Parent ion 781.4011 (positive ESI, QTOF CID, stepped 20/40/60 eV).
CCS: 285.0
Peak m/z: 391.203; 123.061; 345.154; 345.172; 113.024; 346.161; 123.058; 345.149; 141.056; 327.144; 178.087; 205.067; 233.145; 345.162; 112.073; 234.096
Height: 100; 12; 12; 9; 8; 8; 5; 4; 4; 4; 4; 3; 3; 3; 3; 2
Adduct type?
[2M+H]+
Uncharged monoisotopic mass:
390.1955
Suggest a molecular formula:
C21H27FN2O4
Best-matching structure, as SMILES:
CCOC(=O)C1(C(=O)N2CCC(C(=O)NCc3ccc(C)c(F)c3)CC2)CC1
